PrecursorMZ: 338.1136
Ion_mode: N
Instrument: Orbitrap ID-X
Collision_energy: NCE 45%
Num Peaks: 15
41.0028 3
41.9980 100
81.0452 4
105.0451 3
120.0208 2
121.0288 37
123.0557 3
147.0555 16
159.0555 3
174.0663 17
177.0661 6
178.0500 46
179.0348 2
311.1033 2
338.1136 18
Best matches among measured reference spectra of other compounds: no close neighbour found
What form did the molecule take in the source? [M-H]-
What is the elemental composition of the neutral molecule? C18H17N3O4
Formula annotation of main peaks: 178.0500 C9H8NO3-, 174.0663 C9H8N3O-, 159.0555 C9H7N2O-, 147.0555 C8H7N2O-, 121.0288 C7H5O2-, 81.0452 C4H5N2-, 41.9980 CNO-, 41.0028 C2HO-
Seeing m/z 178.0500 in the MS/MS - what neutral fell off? C9H8N2O
Diagnostic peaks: 41.9980 = cyanate
Hydrogen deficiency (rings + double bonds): 12
List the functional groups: ester, amide, methoxy, benzene ring, furan, pyrazole
Assigned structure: COC(=O)c1ccc(C(=O)NCc2ccc(-c3ccnn3C)o2)cc1
